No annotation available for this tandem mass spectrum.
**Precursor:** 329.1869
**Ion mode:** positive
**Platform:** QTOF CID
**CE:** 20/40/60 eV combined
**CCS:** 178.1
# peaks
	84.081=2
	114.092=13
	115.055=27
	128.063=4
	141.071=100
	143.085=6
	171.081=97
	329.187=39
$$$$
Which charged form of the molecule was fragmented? [M+H]+. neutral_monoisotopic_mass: 328.1787. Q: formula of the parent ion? C19H25N2O3+. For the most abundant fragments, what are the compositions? 171.081 C12H11O+; 141.071 C11H9+; 115.055 C9H7+. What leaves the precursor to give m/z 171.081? C7H14N2O2. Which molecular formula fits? C19H24N2O3. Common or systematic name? 4-ethyl-N-[(2-methoxynaphthalen-1-yl)methyl]morpholine-2-carboxamide. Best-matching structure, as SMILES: CCN1CCOC(C(=O)NCc2c(OC)ccc3ccccc23)C1.
